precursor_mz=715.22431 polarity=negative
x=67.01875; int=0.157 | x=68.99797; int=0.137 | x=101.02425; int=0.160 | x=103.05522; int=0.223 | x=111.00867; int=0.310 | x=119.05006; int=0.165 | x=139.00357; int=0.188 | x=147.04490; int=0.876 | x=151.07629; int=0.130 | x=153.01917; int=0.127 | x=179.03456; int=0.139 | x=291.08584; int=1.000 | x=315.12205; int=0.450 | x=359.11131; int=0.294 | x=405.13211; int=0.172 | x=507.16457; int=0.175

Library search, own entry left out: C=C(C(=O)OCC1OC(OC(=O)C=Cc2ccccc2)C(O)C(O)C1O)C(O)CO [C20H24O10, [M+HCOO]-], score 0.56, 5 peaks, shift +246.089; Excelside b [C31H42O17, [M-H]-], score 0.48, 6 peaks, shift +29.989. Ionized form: [M+HCOO]-. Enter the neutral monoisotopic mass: 670.2262. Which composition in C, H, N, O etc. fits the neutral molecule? C34H38O14. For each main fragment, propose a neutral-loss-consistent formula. 315.12205 C18H19O5-, 291.08584 C15H15O6-, 147.04490 C9H7O2-. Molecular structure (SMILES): c1cc(CCOC(=O)CC2C(C(=O)OC)=COC(OC3OC(CO)C(O)C(O)C3O)C2=CCOC(=O)C=Cc2ccccc2)ccc1O. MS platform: Orbitrap ID-X, MSn scans merged into one pseudo-MS2. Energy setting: NCE 15/20/40/60 merged.
